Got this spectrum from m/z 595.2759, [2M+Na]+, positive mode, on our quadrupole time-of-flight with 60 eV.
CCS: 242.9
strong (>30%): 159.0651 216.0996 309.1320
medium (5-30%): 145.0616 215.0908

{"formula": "C15H18N4O2", "smiles": "CC(Oc1ccccc1)C(=O)NC1CCCn2ncnc21"}
